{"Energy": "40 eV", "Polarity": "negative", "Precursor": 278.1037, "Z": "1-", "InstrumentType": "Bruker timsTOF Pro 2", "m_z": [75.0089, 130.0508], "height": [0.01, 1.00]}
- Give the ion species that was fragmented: [M-H]-
- Which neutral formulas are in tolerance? C14H17NO5 (+1.1 ppm), C15H13N5O (-3.7 ppm), C9H18ClN5O3 (+4.2 ppm), C7H15ClFN9 (-4.7 ppm), C15H18FNOS (+6.0 ppm); 17 CHNOPSFCl formulas within 10 ppm
- Top-ranked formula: C14H17NO5
- Deduced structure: COC(C(=O)N1CCOC(C(=O)O)C1)c1ccccc1
